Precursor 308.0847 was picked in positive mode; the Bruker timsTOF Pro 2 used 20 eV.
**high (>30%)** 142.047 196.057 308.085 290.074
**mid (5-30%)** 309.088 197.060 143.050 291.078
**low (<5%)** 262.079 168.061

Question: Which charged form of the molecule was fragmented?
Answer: [M+H]+
Question: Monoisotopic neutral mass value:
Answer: 307.0768
Question: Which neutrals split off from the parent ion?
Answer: H2O (water) to 290.074
Question: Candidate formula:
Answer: C14H11F2N3O3
Question: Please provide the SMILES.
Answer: O=C(NC1CCN(c2c(F)cccc2F)C1=O)c1ccon1
